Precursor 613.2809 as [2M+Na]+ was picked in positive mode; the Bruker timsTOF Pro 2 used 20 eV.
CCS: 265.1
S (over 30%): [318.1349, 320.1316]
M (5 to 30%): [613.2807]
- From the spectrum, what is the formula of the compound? C15H22ClN3O
